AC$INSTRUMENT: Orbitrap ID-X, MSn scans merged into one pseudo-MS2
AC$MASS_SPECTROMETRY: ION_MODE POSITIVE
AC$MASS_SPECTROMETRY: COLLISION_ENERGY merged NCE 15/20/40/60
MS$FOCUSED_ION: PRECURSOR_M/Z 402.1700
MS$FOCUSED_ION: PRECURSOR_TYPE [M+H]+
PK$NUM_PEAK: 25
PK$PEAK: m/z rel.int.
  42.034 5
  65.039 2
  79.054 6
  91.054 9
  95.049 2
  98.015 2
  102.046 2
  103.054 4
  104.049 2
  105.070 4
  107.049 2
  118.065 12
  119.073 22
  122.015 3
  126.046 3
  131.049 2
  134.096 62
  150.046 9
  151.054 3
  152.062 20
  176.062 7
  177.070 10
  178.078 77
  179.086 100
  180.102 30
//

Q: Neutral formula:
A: C25H23NO4
Q: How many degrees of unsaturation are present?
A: 15
Q: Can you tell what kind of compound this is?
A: Amino acids, peptides, and analogues
Q: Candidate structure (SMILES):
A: CN(C(=O)OCC1c2ccccc2-c2ccccc21)C(Cc1ccccc1)C(=O)O
